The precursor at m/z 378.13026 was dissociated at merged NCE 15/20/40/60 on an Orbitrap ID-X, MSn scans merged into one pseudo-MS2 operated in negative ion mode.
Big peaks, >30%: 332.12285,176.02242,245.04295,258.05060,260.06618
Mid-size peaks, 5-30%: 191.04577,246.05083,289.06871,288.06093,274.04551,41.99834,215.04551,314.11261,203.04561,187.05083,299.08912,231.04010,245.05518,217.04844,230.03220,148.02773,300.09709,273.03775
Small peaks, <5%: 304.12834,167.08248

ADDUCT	[M+HCOO]-
FRAGMENTS	260.06618 C12H10N3O4-, 258.05060 C12H8N3O4-, 246.05083 C11H8N3O4-, 191.04577 C9H7N2O3-, 176.02242 C8H4N2O3-
FORMULA	C16H19N3O5
CLASS	Pyrimidines and pyrimidine derivatives
GROUPS	lactam, alcohol, methoxy, pyrimidine
SMILES	COC1=Cc2c(nc3n(c2=O)C(C)C(=O)NC3(O)C(C)C)OC=C1
